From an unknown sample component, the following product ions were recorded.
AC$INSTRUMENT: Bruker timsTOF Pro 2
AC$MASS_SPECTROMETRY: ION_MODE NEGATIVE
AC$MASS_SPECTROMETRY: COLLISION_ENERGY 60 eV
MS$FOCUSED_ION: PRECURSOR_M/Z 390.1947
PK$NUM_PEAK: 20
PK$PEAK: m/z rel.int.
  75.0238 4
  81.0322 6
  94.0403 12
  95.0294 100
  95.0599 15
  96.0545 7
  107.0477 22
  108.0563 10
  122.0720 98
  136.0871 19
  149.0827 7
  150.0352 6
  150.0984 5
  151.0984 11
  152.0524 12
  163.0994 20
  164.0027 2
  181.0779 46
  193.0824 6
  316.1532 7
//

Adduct [M+HCOO]- -> M = 390.1947 - 44.9982 = 345.1965 Da
Of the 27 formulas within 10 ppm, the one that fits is C18H24FN5O (0.0 ppm, RDBE 9).
The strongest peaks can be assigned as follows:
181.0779 C9H10FN2O-, loss of C10H15N3O2
163.0994 C8H11N4-, loss of C11H14FNO3
136.0871 C7H10N3-, loss of C12H15FN2O3
122.0720 C6H8N3-, loss of C13H17FN2O3
95.0599 C5H7N2-, loss of C14H18FN3O3
95.0294 C6H4F-, loss of C13H21N5O3
94.0403 C4H4N3-, loss of C15H21FN2O3
Product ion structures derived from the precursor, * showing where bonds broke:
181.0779 *N(*)CC(=O)NCc1ccc(F)cc1
95.0294 *c1ccc(F)cc1
94.0403 *c1nncn1CC
Final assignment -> 2-[3-(4-ethyl-4H-1,2,4-triazol-3-yl)piperidin-1-yl]-N-[(4-fluorophenyl)methyl]acetamide, C18H24FN5O, CCn1cnnc1C1CCCN(CC(=O)NCc2ccc(F)cc2)C1
